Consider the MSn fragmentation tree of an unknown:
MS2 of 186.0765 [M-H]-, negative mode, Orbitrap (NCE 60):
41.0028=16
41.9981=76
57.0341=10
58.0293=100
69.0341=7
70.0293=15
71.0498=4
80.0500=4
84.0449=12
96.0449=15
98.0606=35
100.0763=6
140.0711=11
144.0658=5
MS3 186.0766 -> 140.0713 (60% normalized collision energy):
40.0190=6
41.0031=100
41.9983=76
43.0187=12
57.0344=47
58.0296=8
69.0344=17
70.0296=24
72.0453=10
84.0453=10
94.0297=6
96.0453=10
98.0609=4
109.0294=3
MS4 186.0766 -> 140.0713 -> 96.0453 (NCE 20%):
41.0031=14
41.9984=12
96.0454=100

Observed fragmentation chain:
C8H12NO4- -(CH2O2)-> C7H10NO2- -(C2H4O)-> C5H6NO-
Question: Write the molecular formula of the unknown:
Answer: C8H13NO4
Question: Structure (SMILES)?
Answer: CC(=O)N1CCCC(O)(C(=O)O)C1
